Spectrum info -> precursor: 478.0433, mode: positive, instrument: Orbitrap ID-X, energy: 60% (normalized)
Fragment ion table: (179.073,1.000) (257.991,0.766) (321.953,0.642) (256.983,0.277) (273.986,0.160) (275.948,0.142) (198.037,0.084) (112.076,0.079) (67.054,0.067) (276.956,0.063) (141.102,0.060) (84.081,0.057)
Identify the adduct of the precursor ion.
[M+H]+
From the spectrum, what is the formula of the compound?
C20H20BrN3O4S
Assign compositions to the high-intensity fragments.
321.953 C13H9BrNO2S+; 275.948 C12H7BrNS+; 273.986 C13H9BrNO+; 257.991 C13H9BrN+; 198.037 C12H8NS+
Can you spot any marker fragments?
84.081 = tetrahydropyridinium (piperidine type)
Elucidated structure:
O=S1(=O)c2ccccc2-c2cc(Br)ccc2N1CC(=O)N1CCC(C(N)=O)CC1
What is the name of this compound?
1-[(9-BROMO-5,5-DIOXIDO-6H-DIBENZO[C,E][1,2]THIAZIN-6-YL)ACETYL]-4-PIPERIDINECARBOXAMIDE
